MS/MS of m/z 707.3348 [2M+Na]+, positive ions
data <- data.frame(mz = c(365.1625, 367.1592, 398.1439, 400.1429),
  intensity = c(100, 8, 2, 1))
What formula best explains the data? C15H26N4O3S
Which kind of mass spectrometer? Bruker timsTOF Pro 2
CE: 20 eV
CCS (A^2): 261.1
